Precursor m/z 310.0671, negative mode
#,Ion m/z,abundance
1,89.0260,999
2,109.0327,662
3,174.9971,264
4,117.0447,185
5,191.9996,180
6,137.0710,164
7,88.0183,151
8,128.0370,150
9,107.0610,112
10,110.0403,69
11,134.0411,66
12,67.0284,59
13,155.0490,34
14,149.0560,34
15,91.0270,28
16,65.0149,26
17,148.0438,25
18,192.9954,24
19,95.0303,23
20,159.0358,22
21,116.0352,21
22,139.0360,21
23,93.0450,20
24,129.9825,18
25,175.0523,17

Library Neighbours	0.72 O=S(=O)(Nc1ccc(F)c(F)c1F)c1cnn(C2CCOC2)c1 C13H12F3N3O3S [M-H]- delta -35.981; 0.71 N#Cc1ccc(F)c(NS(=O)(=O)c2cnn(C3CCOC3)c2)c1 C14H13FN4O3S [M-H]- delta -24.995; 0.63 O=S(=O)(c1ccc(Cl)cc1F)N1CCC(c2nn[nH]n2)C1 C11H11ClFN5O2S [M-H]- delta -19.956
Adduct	[M-H]-
Formula	C13H14FN3O3S
Smiles	O=S(=O)(Nc1ccccc1F)c1cnn(C2CCOC2)c1
Instrument	Bruker timsTOF Pro 2
Collision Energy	60 eV
Ccs	169.6
